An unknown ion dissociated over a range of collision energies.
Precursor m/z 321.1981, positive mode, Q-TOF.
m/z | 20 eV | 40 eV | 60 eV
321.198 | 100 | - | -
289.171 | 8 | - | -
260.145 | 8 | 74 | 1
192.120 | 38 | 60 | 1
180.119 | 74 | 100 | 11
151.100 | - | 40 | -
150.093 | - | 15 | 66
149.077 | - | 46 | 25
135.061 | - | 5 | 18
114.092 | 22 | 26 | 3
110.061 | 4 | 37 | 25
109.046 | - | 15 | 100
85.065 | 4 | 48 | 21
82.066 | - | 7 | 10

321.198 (C18H26FN2O2+) dominates at low energy and 109.046 (C7H6F+) at high energy.
Which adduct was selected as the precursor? [M+H]+. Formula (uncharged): C18H25FN2O2. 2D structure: COC1(C(=O)N2CCC(Cc3ccc(F)cc3)C2)CCNCC1.
